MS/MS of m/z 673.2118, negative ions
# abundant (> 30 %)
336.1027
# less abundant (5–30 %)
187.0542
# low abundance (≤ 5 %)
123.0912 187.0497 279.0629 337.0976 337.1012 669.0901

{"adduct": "[2M-H]-", "formula": "C15H19N3O4S", "groups": "carboxylic acid; aniline nitrogen; sulfonamide; benzene ring; imidazole", "smiles": "C(C(=O)O)c1ccc(NS(=O)(=O)c2cn(CC(C)C)cn2)cc1", "instrument": "Bruker timsTOF Pro 2", "collision_energy": "20 eV", "ccs": "240.2"}
